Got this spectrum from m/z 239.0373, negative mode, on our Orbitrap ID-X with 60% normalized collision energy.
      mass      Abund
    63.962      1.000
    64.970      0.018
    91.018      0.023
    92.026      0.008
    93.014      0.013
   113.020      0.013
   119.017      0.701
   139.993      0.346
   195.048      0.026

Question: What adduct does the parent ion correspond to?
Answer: [M-H]-
Question: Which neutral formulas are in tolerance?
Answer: C12H5FN4O (-0.7 ppm), C14H9ClN2 (-3.5 ppm), C11H12O4S (-4.4 ppm), C7H5F5N4 (+4.7 ppm); 9 CHNOPSFCl formulas within 5 ppm
Question: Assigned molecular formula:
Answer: C11H12O4S
Question: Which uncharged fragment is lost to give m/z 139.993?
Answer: C5H7O2
Question: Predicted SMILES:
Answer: O=C(O)c1ccc(S(=O)(=O)C2CCC2)cc1
